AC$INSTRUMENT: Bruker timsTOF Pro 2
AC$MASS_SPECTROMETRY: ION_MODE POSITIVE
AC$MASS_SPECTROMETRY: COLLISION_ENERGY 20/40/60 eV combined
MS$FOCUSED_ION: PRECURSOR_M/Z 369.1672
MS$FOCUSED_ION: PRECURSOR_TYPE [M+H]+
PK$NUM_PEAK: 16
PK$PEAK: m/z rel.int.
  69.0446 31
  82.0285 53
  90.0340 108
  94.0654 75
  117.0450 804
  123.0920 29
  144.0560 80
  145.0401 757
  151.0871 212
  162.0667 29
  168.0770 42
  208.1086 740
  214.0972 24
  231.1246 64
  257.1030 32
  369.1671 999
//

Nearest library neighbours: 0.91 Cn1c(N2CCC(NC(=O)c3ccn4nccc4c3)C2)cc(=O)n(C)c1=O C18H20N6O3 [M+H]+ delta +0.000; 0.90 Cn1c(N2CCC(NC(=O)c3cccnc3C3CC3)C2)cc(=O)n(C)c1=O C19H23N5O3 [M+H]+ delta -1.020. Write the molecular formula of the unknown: C18H20N6O3. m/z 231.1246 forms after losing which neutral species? C6H6N2O2. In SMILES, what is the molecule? O=c1cc(N2CCC(NC(=O)c3cc4cccn4cn3)C2)n(C)c(=O)n1C.
